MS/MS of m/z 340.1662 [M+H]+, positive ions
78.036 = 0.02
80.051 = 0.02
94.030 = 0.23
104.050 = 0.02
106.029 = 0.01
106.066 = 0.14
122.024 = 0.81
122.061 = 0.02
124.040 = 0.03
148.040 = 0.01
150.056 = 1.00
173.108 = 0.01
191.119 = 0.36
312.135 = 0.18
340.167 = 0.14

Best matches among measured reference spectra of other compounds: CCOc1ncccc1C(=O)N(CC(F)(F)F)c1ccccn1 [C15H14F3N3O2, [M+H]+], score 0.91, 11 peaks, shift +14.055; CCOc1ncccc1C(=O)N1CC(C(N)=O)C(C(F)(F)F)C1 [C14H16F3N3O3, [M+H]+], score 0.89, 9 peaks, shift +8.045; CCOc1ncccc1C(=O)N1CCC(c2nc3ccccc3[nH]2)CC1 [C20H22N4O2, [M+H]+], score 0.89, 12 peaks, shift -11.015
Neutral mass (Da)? 339.1583
Candidate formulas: C12H27ClN5O2P (-0.5 ppm), C19H21N3O3 (+1.9 ppm), C9H19F2N9O3 (+3.0 ppm), C7H21F4N9S (+3.7 ppm), C19H24ClF2N (+7.0 ppm); 44 CHNOPSFCl formulas within 10 ppm
Molecular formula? C19H21N3O3
What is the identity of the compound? 2-ethoxy-N-methyl-N-(2-oxo-1-phenylpyrrolidin-3-yl)pyridine-3-carboxamide
Which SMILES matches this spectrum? CCOc1ncccc1C(=O)N(C)C1CCN(c2ccccc2)C1=O
Which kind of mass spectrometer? Bruker timsTOF Pro 2
Which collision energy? stepped 20/40/60 eV
CCS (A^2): 181.6
